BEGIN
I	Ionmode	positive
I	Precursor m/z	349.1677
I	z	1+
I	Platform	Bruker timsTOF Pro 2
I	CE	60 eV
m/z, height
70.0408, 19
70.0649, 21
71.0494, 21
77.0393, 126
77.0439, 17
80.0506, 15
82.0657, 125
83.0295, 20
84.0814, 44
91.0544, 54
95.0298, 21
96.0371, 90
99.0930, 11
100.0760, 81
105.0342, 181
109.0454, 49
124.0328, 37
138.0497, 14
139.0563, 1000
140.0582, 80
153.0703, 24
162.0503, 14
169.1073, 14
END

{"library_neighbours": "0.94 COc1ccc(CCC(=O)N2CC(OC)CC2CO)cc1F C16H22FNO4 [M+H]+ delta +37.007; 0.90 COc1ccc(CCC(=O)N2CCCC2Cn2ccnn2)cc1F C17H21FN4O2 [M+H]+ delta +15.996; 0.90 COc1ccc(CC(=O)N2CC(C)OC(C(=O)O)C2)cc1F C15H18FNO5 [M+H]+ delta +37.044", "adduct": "[M+H]+", "candidate_formulas": "C17H21FN4O3 (+1.9 ppm), C17H24N4O2S (-4.5 ppm), C15H18F2N8 (-5.2 ppm); 59 CHNOPSFCl formulas within 10 ppm", "formula": "C17H21FN4O3", "precursor_ion": "C17H22FN4O3+", "fragments": "139.0563 C8H8FO+; 96.0371 C6H5F+; 82.0657 C5H8N+", "smiles": "COc1ccc(CCC(=O)N2CCC(O)(Cn3ccnn3)C2)cc1F"}
